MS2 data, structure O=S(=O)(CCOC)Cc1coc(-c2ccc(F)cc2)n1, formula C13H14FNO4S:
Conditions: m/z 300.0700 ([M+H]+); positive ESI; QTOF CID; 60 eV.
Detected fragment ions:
HIGH, > 30 %	101.039	121.045
MID, 5–30 %	75.023 [C6H3+]	95.029 [C6H4F+]	122.043	129.045	148.056 [C9H7FN+]
LOW, ≤ 5 %	74.015 [C6H2+]
